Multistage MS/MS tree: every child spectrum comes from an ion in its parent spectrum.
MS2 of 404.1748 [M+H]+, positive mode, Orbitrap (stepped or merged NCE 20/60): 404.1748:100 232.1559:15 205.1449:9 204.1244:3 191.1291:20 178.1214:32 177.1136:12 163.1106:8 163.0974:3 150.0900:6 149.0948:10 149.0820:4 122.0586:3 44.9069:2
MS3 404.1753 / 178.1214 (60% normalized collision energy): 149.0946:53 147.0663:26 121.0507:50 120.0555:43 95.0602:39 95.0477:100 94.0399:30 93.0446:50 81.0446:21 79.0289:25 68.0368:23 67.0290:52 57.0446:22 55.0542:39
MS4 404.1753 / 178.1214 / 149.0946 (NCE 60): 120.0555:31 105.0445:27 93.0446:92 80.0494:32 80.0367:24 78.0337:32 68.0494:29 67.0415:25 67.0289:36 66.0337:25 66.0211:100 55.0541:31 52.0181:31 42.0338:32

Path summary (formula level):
C19H26N5O3S+, minus C10H12NO3S gives C9H14N4+, minus CH3N gives C8H11N3+
{"formula": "C19H25N5O3S", "smiles": "CCC1CN2C=NC(N3CCN(S(=O)(=O)c4cccc(OC)c4)CC3)=CC2=N1", "name": "1-{2-ETHYL-2H,3H-IMIDAZO[1,2-C]PYRIMIDIN-7-YL}-4-(3-METHOXYBENZENESULFONYL)PIPERAZINE"}
